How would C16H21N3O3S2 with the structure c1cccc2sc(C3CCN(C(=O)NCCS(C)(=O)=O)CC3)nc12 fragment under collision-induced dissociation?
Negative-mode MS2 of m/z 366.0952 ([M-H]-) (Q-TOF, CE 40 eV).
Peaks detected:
77.9783: 10 CH2O2S- | 78.9861: 14 CH3O2S- | 93.0014: 100 C2H5O2S- | 134.0068: 3 C7H4NS- | 217.0819: 9 C12H13N2S-
